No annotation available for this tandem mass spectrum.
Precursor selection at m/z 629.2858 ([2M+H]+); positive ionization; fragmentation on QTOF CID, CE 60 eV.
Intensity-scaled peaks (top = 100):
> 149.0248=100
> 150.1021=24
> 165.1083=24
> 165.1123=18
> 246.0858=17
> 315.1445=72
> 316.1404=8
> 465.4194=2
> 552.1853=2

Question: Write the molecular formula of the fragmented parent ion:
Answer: C32H37N8O6+
Question: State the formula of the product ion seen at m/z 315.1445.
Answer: C16H19N4O3+
Question: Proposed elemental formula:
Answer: C16H18N4O3
Question: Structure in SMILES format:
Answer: Cc1nc(C2CCCCN2C(=O)c2cccc3c2OCO3)n[nH]1
